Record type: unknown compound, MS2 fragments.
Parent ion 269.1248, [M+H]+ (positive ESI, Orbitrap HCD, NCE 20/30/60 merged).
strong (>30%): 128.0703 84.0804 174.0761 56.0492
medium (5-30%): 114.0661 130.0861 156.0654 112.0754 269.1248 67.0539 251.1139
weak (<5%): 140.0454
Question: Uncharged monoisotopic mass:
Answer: 268.1172
Question: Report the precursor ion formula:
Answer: C11H17N4O4+
Question: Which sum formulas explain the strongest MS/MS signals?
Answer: 156.0654 C7H10NO3+; 130.0861 C6H12NO2+; 128.0703 C6H10NO2+; 114.0661 C4H8N3O+; 112.0754 C6H10NO+; 84.0804 C5H10N+; 67.0539 C5H7+; 56.0492 C3H6N+
Question: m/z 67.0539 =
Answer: C5H7+
Question: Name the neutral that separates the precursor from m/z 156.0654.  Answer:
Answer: C4H7N3O
Question: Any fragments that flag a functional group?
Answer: 84.0804 = tetrahydropyridinium (piperidine type)
Question: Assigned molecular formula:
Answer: C11H16N4O4
Question: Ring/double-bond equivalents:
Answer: 6
Question: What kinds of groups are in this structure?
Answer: carboxylic acid; urea; piperidine
Question: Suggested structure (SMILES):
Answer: Cc1noc(CNC(=O)N2CCCC(C(=O)O)C2)n1
